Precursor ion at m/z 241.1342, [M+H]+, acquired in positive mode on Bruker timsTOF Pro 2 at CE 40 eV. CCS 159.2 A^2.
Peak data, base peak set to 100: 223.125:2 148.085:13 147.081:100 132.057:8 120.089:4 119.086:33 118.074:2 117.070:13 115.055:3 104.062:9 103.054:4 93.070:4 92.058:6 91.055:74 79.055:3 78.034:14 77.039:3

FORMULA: C15H16N2O
SMILES: CC(C)c1ccc(C(=O)Nc2ccccn2)cc1
NAME: 4-(propan-2-yl)-N-(pyridin-2-yl)benzamide
